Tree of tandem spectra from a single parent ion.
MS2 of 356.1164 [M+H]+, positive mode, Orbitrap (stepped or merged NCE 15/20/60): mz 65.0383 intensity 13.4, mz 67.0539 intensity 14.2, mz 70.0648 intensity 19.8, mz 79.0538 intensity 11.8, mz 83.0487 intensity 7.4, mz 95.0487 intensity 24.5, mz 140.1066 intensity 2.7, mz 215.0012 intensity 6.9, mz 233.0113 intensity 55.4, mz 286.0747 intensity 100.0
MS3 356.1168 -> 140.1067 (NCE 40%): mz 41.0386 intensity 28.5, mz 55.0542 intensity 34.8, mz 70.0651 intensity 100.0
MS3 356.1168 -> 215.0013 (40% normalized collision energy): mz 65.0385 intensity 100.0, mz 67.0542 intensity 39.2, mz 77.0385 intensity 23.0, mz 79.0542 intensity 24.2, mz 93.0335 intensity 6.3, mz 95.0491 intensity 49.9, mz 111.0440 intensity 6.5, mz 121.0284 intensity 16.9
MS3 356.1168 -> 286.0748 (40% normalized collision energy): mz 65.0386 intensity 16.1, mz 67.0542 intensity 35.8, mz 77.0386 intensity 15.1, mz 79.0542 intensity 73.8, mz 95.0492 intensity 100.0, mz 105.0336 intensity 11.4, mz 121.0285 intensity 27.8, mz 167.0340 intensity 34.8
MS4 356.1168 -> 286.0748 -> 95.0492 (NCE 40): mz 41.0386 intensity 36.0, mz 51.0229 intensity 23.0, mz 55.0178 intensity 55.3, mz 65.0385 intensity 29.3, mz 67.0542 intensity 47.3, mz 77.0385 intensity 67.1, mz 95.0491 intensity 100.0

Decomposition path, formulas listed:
C16H22NO6S+ -(C8H8O5S)-> C8H14NO+
C16H22NO6S+ -(C8H15NO)-> C8H7O5S+
C16H22NO6S+ -(C4H6O)-> C12H16NO5S+ -(C6H9NO4S)-> C6H7O+
1. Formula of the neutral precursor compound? C16H21NO6S
2. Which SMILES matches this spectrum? COc1cc(C(=O)O)ccc1S(=O)(=O)N(CC1CCOC1)C1CC1
